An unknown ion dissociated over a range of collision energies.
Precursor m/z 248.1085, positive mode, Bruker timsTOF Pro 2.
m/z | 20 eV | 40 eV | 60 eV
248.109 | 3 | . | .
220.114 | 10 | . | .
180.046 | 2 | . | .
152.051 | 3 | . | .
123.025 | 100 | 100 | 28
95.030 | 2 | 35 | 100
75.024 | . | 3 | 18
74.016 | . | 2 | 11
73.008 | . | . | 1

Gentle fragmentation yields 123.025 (C7H4FO+) as the main ion, while stronger fragmentation makes 95.030 (C6H4F+) the main ion.
adduct: [M+H-NH3]+
formula: C14H17FN2O2
smiles: NC(=O)CN(C(=O)c1ccc(F)cc1)C1CCCC1
